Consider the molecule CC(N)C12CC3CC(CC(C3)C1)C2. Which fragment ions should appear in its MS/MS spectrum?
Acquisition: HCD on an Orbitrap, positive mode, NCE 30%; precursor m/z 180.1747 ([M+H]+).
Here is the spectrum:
Product m/z: 81.070 93.070 107.085 121.101 135.117 163.148 180.175
Relative intensity: 17 2 5 3 3 100 15
ion: [C6H9+] [C7H9+] [C8H11+] [C9H13+] [C10H15+] [C12H19+] [C12H22N+]
